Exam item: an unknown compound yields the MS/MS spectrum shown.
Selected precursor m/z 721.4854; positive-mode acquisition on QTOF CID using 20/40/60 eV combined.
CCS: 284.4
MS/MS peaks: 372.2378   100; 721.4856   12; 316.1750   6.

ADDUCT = [2M+Na]+
NEUTRAL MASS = 349.2478
PRECURSOR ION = C36H62N10NaO4+
FRAGMENTS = 372.2378 C18H31N5NaO2+; 316.1750 C14H23N5NaO2+
FORMULA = C18H31N5O2
RDBE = 6
GROUPS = amide; tertiary amine; morpholine
SMILES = CN(C)CC1COC2(CCCC2)CN1C(=O)c1ncn(C(C)(C)C)n1
